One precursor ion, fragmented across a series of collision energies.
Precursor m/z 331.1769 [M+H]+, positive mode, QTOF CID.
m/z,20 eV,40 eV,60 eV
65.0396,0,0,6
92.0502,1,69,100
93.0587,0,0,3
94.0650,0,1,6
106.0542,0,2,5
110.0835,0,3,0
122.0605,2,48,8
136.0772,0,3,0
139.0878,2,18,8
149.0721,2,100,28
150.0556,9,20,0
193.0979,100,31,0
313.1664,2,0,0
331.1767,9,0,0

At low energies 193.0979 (C10H13N2O2+) dominates the spectrum; 92.0502 (C6H6N+) does so at high energies.
formula: C17H22N4O3
smiles: COc1cc(C)cnc1C(=O)N1CCOCC1c1c(C)n[nH]c1C
